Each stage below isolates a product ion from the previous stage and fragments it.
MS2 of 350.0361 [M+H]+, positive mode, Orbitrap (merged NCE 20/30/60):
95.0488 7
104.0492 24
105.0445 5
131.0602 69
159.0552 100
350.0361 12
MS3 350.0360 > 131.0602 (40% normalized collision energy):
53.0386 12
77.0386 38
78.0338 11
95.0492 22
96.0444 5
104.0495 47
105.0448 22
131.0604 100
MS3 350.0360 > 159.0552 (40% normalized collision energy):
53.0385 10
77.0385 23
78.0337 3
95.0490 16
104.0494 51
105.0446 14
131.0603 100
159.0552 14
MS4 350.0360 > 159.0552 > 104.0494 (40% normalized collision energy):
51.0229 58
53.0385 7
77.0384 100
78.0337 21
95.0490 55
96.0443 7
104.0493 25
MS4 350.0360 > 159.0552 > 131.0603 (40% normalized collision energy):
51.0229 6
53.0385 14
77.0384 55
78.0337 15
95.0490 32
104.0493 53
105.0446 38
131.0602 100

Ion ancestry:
C15H13ClN3O3S+ -(C7H6ClNO3S)-> C8H7N2+
C15H13ClN3O3S+ -(C6H6ClNO2S)-> C9H7N2O+ -(C2HNO)-> C7H6N+
C15H13ClN3O3S+ -(C6H6ClNO2S)-> C9H7N2O+ -(CO)-> C8H7N2+
Formula: C15H12ClN3O3S
Smiles: c1coc(-c2nccnc2CNS(=O)(=O)c2ccccc2Cl)c1
